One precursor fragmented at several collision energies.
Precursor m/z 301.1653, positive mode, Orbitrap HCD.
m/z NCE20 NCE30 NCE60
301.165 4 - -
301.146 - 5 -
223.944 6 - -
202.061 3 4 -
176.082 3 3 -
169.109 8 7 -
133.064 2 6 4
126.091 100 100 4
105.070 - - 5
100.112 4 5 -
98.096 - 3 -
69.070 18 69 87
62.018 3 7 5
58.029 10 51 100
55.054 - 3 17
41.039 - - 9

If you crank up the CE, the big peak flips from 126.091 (C7H12NO+) to 58.029 (C2H4NO+).
Q: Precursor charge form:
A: [M+H]+
Q: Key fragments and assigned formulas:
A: 126.091 C7H12NO+, 69.070 C5H9+, 58.029 C2H4NO+, 55.054 C4H7+
Q: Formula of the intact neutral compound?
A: C16H20N4O2
Q: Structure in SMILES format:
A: CN(C(=O)NCc1noc(-c2ccccc2)n1)C1CCCC1
